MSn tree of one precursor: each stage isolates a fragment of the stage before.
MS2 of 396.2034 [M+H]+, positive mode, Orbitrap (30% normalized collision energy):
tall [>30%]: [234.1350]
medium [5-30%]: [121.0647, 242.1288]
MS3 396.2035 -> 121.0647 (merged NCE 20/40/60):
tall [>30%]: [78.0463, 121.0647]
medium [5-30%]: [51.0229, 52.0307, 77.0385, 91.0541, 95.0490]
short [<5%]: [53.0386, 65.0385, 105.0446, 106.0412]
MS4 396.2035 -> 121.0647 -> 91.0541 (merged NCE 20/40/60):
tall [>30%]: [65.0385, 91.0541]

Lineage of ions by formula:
C21H26N5O3+ -(C13H17N5O2)-> C8H9O+ -(CH2O)-> C7H7+
Assigned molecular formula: C21H25N5O3. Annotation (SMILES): CCCc1cc(=O)nc(-n2nc(C)cc2NC(=O)CCc2ccc(OC)cc2)[nH]1.
